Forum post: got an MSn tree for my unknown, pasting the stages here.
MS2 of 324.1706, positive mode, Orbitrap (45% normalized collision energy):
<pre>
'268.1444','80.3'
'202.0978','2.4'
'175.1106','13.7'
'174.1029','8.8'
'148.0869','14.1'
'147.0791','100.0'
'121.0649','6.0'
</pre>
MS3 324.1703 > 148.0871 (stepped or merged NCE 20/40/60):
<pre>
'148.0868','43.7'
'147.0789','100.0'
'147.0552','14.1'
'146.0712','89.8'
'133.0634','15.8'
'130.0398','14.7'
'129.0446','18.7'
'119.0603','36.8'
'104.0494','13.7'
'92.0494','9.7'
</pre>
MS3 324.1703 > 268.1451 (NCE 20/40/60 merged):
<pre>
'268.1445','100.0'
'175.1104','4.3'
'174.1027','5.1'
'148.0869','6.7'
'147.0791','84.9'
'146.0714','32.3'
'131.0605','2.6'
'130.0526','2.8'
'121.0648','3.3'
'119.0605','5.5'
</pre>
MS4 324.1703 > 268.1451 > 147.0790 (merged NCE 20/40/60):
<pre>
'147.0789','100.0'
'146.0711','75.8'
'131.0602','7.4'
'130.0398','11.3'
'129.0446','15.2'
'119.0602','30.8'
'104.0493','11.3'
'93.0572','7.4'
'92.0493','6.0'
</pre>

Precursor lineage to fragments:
C19H22N3O2+ -(C11H12O2)-> C8H10N3+
C19H22N3O2+ -(C3H4O)-> C16H18N3O+ -(C8H9O)-> C8H9N3+
Adduct	[M+H]+
Formula	C19H21N3O2
Smiles	CCC(=O)N=c1n(C)c2ccccc2n1CCOc1ccccc1
